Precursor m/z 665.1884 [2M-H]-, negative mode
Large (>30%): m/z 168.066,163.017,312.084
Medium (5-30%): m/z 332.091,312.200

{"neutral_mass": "333.0988", "formula": "C15H15F4NO3", "precursor_ion": "C30H29F8N2O6-", "fragments": "168.066 C8H10NO3-", "groups": "carboxylic acid; amide; benzene ring; trifluoromethyl; aryl fluoride", "smiles": "O=C(NC1CCC(C(=O)O)CC1)c1cc(C(F)(F)F)ccc1F", "instrument": "Bruker timsTOF Pro 2", "collision_energy": "60 eV", "ccs": "252.7"}
